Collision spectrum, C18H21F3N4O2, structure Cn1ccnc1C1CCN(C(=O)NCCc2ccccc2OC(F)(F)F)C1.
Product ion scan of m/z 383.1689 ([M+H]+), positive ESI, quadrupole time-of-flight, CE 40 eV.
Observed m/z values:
(95.0608,0.03) <C5H7N2+>
(96.0688,0.02) <C5H8N2+>
(122.0842,0.04) <C7H10N2+>
(123.0922,0.08) <C7H11N2+>
(133.0764,0.10) <C8H9N2+>
(135.0921,0.33) <C8H11N2+>
(152.1187,0.13) <C8H14N3+>
(178.0981,1.00)
